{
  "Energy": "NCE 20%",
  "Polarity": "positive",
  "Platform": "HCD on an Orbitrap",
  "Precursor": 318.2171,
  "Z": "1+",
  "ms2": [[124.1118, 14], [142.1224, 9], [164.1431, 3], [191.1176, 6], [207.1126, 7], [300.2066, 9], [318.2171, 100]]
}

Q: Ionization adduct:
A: [M+H]+
Q: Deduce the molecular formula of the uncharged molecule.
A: C18H27N3O2
Q: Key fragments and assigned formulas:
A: 300.2066 C18H26N3O+, 142.1224 C8H16NO+, 124.1118 C8H14N+
Q: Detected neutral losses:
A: H2O (water) to 300.2066
Q: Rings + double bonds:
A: 7
Q: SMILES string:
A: O=c1ccc(C2CC2)nn1CC1CN(CC2(O)CCCCC2)C1
Q: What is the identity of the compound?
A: 6-cyclopropyl-2-({1-[(1-hydroxycyclohexyl)methyl]azetidin-3-yl}methyl)-2,3-dihydropyridazin-3-one
